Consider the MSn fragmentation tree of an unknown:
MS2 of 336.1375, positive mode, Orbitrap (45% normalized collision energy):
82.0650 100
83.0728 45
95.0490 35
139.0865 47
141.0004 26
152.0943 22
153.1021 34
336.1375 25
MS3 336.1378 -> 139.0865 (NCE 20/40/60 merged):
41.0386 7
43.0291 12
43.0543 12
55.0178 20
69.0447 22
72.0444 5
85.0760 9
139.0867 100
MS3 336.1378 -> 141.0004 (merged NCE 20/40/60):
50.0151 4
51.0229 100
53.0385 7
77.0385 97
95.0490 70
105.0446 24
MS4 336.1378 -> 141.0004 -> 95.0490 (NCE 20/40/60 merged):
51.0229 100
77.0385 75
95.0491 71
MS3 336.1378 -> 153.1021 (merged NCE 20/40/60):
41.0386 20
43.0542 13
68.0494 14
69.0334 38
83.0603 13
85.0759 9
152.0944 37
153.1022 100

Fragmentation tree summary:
C16H22N3O3S+ -(C9H11NO2S)-> C7H11N2O+
C16H22N3O3S+ -(C10H17N3O)-> C6H5O2S+
C16H22N3O3S+ -(C8H9NO2S)-> C8H13N2O+
{"adduct": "[M+H]+", "formula": "C16H21N3O3S", "smiles": "CC(C)c1nnc(C2CCN(S(=O)(=O)c3ccccc3)CC2)o1"}
